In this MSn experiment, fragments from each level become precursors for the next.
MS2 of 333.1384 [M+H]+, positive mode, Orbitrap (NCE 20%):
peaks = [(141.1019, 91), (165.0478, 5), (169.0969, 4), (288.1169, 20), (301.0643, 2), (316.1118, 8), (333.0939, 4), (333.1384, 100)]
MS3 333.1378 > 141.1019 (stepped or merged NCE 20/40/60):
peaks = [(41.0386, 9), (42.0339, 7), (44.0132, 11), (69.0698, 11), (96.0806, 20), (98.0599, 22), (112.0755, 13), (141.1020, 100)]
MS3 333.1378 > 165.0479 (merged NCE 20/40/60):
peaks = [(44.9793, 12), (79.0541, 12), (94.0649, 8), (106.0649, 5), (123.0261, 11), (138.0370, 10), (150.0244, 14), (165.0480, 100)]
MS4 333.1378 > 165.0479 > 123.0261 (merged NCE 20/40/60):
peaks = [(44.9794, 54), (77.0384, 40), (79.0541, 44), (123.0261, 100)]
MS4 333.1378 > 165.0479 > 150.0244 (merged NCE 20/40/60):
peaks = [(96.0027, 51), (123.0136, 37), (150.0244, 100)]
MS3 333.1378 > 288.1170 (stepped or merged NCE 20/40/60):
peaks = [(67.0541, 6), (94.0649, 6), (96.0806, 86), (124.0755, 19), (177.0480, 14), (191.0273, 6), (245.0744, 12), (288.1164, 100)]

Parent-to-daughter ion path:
C16H21N4O2S+ -(C9H8N2OS)-> C7H13N2O+
C16H21N4O2S+ -(C8H12N2O2)-> C8H9N2S+ -(CH2N2)-> C7H7S+
C16H21N4O2S+ -(C8H12N2O2)-> C8H9N2S+ -(CH3)-> C7H6N2S+
C16H21N4O2S+ -(CH3NO)-> C15H18N3OS+
{"formula": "C16H20N4O2S", "smiles": "Cc1ccc2nc(NC(=O)CN3CCC(C(N)=O)CC3)sc2c1"}
